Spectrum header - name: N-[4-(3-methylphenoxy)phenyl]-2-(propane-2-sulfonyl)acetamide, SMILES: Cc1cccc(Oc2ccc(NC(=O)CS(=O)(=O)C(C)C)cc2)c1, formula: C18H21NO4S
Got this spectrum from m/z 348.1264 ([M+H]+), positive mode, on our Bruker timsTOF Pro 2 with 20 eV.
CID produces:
241.110 ... 100% C15H15NO2+
200.108 ... 45% C13H14NO+
348.128 ... 40% C18H22NO4S+
330.117 ... 22% C18H20NO3S+
223.100 ... 14%
224.107 ... 12% C15H14NO+
306.080 ... 9% C15H16NO4S+
197.097 ... 8%
